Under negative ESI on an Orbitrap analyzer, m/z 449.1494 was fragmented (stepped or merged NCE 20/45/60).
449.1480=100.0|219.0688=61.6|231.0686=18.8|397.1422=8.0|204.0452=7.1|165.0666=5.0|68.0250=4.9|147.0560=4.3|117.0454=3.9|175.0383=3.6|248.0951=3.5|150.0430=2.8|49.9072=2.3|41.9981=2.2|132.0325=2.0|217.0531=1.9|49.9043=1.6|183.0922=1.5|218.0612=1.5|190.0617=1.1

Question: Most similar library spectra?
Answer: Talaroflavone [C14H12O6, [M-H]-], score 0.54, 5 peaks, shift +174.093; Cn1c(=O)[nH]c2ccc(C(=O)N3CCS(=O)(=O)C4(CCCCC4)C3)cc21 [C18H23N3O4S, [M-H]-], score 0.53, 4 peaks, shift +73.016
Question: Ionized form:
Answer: [M-H]-
Question: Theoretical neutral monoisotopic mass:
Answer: 450.1571
Question: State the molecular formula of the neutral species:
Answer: C23H23ClN6O2
Question: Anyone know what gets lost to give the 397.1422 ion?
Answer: CH5Cl
Question: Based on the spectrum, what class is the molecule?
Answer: Azoles / Triazoles
Question: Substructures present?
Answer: amide, methoxy, benzene ring, pyrrolidine, imidazole, aryl chloride
Question: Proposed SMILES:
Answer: C1CN(C(=O)c2cc(OC)ccc2-n2nccn2)C(C)(c2nc3c(C)c(Cl)ccc3[nH]2)C1
Question: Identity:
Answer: Nemorexant
